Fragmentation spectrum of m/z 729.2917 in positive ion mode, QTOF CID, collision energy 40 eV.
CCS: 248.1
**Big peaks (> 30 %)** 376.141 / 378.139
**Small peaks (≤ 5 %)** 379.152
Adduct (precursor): [2M+Na]+
What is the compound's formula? C17H24ClN3O3
